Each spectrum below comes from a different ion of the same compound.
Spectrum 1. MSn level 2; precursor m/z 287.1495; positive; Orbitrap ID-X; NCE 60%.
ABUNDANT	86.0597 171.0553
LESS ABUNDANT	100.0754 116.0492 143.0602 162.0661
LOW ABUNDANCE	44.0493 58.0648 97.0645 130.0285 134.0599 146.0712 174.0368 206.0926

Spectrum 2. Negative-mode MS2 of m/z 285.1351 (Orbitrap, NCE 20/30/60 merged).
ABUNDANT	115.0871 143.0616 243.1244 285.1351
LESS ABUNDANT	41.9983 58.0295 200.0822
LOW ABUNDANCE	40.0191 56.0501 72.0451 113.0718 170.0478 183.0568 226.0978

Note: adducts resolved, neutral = 286.1422 from 287.1495 as [M+H]+; 286.1424 from 285.1351 as [M-H]-.
Formula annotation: C15H18N4O2
Annotated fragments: from the [M-H]- precursor, 243.1244 C13H15N4O-, 200.0822 C11H10N3O-, 143.0616 C9H7N2-, 115.0871 C5H11N2O-, 58.0295 C2H4NO-
Proposed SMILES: C(CN(C)C(=O)c1ccccc1-c1ncc[nH]1)NC(C)=O
